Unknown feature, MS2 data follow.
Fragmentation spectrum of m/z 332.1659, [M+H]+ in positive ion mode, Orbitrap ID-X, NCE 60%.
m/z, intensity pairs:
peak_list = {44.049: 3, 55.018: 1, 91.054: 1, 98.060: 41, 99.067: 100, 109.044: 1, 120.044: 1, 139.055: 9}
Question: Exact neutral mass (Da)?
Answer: 331.1584
Question: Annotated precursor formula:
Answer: C19H23FNO3+
Question: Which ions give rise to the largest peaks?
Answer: 139.055 C8H8FO+, 99.067 C5H9NO+, 98.060 C5H8NO+
Question: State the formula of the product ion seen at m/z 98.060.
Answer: C5H8NO+
Question: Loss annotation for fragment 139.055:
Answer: C11H15NO2
Question: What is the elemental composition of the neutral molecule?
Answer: C19H22FNO3
Question: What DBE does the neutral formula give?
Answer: 9
Question: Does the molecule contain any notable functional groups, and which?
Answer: amide; benzene ring; aryl fluoride
Question: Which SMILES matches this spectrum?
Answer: Cc1cc(C)cc(OCCNC(=O)C(C)Oc2ccccc2F)c1
